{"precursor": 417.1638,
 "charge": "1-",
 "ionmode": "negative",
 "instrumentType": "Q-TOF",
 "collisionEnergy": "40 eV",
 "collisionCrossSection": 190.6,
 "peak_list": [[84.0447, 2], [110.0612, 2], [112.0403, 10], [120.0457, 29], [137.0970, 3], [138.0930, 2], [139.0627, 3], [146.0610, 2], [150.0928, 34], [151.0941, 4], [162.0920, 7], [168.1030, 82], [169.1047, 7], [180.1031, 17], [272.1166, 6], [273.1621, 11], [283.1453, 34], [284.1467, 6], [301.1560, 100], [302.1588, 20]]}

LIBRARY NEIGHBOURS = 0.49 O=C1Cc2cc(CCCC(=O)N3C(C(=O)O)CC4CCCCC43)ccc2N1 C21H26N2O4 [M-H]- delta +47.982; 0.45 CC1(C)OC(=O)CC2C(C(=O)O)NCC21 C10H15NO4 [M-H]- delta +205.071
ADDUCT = [M+HCOO]-
CANDIDATE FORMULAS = C16H25F5N2S (-0.7 ppm), C18H23F3N2O3 (-1.3 ppm), C18H26ClF5 (+3.4 ppm), C14H25N6O4P (-5.1 ppm); 80 CHNOPSFCl formulas within 10 ppm
FORMULA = C18H23F3N2O3
SMILES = CCC(NC(=O)C1CCCN(C(=O)c2ccccc2)C1)C(O)C(F)(F)F
NAME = 1-benzoyl-N-(1,1,1-trifluoro-2-hydroxypentan-3-yl)piperidine-3-carboxamide
